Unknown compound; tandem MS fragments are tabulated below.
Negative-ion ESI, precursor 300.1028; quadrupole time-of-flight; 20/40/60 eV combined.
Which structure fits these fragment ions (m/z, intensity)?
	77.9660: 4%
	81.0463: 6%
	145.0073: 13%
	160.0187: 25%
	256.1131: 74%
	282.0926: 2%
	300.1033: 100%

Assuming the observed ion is [M-H]-, M is 300.1028 + 1.0073 = 301.1101 Da.
At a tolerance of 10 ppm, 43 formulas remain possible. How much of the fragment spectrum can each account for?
C11H17FN5O2P -1.0 ppm, 100%
C12H19N3O4S +1.5 ppm, 100%
C9H20FN3O5S -2.3 ppm, 100%
C10H21FNO6P +3.4 ppm, 100%
Parsimony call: C12H19N3O4S (+1.5 ppm, RDBE 5) beats C11H17FN5O2P, which covers the fragments equally but needs more heteroatom kinds.
Identify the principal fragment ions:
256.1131 C11H18N3O2S-, loss of carbon dioxide (CO2)
160.0187 C4H6N3O2S-, loss of C8H12O2
145.0073 C4H5N2O2S-, loss of C8H13NO2
81.0463 C4H5N2-, loss of C8H13NO4S
77.9660 NO2S-, loss of C12H18N2O2
Annotated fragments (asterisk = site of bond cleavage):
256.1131 *CCC1CCCCN1S(=O)(=O)c1ccnn1C
160.0187 *N(*)S(=O)(=O)c1ccnn1C
145.0073 *S(=O)(=O)c1ccnn1C
81.0463 *c1ccnn1C
With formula C12H19N3O4S, the structure that explains the spectrum is Cn1nccc1S(=O)(=O)N1CCCCC1CCC(=O)O.
